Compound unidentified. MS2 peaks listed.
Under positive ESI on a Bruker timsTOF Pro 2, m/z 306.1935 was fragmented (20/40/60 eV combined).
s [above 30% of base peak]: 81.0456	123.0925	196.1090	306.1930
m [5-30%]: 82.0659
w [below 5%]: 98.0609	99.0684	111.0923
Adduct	[M+H]+
Neutral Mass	305.1852
Formula	C15H23N5O2
Groups	alcohol, tertiary amine, pyrrolidine, imidazole, pyrazole
Smiles	CC(C)n1ccnc1CN1CC(O)C(Oc2cnn(C)c2)C1
